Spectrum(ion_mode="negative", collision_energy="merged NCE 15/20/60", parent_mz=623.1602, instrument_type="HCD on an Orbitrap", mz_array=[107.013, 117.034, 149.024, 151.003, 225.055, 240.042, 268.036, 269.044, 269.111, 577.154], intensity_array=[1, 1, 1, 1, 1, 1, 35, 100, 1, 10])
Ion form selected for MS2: [M+HCOO]-
Formula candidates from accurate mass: C16H29ClF6N8O4S (-0.9 ppm), C27H30O14 (-2.7 ppm), C15H37Cl2FN8O6S2 (-3.2 ppm); 402 CHNOPSFCl formulas within 5 ppm
Molecular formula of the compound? C27H30O14
Which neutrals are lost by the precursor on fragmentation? CH2O2 (formic acid from the adduct) to 577.154
Connectivity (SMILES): CC1OC(Oc2ccc(-c3cc(=O)c4c(O)cc(OC5OC(CO)C(O)C(O)C5O)cc4o3)cc2)C(O)C(O)C1O
